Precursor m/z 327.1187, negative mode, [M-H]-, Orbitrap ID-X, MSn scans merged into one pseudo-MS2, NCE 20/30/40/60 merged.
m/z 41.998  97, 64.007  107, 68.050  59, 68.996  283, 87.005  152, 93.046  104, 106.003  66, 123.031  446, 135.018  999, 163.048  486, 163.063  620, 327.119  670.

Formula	C13H15F3N6O
Precursor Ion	C13H14F3N6O-
Fragments	163.063 C7H7N4O-, 163.048 C6H6F3N2-, 135.018 C4H2F3N2-, 123.031 C4H3N4O-, 68.996 CF3-
Diagnostic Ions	41.998 = cyanate
Name	N-(4-cyclopropyl-5-methyl-4H-1,2,4-triazol-3-yl)-1-ethyl-3-(trifluoromethyl)-1H-pyrazole-4-carboxamide
Smiles	CCn1cc(C(=O)Nc2nnc(C)n2C2CC2)c(C(F)(F)F)n1
